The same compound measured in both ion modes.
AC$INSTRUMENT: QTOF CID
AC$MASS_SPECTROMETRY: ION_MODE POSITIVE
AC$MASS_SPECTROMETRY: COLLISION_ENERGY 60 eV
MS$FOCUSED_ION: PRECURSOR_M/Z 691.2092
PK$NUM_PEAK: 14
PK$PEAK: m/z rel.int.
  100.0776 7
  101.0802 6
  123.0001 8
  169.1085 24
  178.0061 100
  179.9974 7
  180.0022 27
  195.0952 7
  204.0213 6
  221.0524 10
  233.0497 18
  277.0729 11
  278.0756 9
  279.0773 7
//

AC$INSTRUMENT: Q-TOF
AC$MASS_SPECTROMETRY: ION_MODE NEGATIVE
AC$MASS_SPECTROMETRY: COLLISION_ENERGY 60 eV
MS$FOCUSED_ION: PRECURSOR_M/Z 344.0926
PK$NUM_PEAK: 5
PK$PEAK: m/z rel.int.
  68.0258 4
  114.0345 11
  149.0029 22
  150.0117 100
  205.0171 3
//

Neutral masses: 345.1010 from 691.2092 as [2M+H]+; 345.0999 from 344.0926 as [M-H]-.
1. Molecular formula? C16H16ClN5O2
2. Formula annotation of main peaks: from the [M-H]- precursor, 150.0117 C8H5ClN-; 149.0029 C8H4ClN-; 114.0345 C8H4N-; 68.0258 C2H2N3-
3. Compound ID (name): 5-chloro-2-{2-[(1H-1,2,3-triazol-1-yl)methyl]morpholine-4-carbonyl}-1H-indole
4. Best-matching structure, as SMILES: O=C(c1cc2cc(Cl)ccc2[nH]1)N1CCOC(Cn2ccnn2)C1
